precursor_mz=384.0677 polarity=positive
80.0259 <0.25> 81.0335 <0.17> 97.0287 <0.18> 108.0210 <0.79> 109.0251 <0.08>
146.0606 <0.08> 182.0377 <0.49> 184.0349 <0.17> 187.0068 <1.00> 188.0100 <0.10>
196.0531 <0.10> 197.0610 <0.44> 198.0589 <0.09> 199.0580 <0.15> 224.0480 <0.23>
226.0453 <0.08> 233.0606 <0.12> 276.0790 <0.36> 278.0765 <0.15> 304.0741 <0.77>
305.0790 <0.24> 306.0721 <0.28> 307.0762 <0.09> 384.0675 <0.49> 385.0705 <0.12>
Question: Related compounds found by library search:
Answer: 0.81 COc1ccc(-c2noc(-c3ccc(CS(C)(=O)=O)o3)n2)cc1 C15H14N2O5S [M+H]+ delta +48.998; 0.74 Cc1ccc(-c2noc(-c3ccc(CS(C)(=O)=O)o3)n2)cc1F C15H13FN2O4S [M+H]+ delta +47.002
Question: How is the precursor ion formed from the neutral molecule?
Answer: [M+H]+
Question: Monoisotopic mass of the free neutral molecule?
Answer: 383.0594
Question: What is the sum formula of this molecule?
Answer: C17H18ClNO5S
Question: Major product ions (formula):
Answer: 304.0741 C16H15ClNO3+; 276.0790 C15H15ClNO2+; 224.0480 C11H11ClNO2+; 196.0531 C10H11ClNO+; 187.0068 C7H7O4S+; 182.0377 C9H9ClNO+; 97.0287 C5H5O2+; 81.0335 C5H5O+
Question: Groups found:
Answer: amide, sulfone, methoxy, benzene ring, furan, aryl chloride
Question: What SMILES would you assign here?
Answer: COc1ccc(Cl)c2c1N(C(=O)c1ccc(CS(C)(=O)=O)o1)CCC2
Question: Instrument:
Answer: Bruker timsTOF Pro 2
Question: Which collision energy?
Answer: stepped 20/40/60 eV
Question: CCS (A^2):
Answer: 183.2
